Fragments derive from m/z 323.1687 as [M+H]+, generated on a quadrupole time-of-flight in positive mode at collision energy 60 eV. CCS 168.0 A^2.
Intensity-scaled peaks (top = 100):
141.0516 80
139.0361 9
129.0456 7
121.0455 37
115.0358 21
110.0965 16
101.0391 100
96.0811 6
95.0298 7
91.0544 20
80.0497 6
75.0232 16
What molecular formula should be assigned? C16H20F2N4O. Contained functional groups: alcohol, tertiary amine, benzene ring, piperidine, aryl fluoride. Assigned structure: OC1(Cn2ccnn2)CCCN(CCc2ccc(F)c(F)c2)C1. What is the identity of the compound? 1-[2-(3,4-difluorophenyl)ethyl]-3-[(1H-1,2,3-triazol-1-yl)methyl]piperidin-3-ol.
